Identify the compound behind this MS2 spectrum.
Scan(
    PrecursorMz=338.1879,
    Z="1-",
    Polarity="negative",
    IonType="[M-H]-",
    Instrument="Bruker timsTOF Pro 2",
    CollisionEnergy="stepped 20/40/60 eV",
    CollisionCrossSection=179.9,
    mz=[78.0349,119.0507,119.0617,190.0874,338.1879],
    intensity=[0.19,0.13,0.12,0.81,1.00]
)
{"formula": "C20H25N3O2", "smiles": "CC(CCc1ccc(O)cc1)NC(=O)N1CCCC1c1ccncc1", "name": "N-[4-(4-hydroxyphenyl)butan-2-yl]-2-(pyridin-4-yl)pyrrolidine-1-carboxamide"}
